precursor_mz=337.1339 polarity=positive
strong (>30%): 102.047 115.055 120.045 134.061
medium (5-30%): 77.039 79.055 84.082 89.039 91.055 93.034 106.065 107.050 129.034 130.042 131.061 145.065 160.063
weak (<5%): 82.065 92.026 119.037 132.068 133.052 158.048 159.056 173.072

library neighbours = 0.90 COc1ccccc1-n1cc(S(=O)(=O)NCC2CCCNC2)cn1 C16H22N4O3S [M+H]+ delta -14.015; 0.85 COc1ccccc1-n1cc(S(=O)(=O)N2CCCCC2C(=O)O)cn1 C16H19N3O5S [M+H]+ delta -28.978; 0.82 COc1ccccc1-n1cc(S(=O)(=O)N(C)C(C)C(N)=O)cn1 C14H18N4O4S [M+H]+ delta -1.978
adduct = [M+H]+
formula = C15H20N4O3S
fragments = 107.050 C7H7O+, 91.055 C7H7+, 77.039 C6H5+
diagnostic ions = 77.039 = phenyl
smiles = COc1ccccc1-n1cc(S(=O)(=O)N2CCCC2CN)cn1
instrument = Bruker timsTOF Pro 2
collision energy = 60 eV
ccs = 184.9
